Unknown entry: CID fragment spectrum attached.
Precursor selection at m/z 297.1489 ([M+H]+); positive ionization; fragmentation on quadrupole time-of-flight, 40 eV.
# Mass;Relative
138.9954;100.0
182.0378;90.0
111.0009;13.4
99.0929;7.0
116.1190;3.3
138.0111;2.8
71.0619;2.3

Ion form [M+H]+; neutral M computed as 297.1489 - 1.0073 = 296.1416.
29 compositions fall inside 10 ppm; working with C14H21ClN4O (+4.2 ppm; RDBE 6).
Sub-formulas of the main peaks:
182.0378 C9H9ClNO+, loss of C5H13N3
138.9954 C7H4ClO+, loss of C7H18N4
116.1190 C5H14N3+, loss of C9H8ClNO
111.0009 C6H4Cl+, loss of C8H18N4O
99.0929 C5H11N2+, loss of C9H11ClN2O
Likely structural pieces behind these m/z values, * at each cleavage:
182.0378 *CCNC(=O)c1ccc(Cl)cc1
138.9954 *C(=O)c1ccc(Cl)cc1
116.1190 *N=C(NCC)NCC
111.0009 *c1ccc(Cl)cc1
Result: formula C14H21ClN4O, SMILES c1cc(Cl)ccc1C(=O)NCCN=C(NCC)NCC
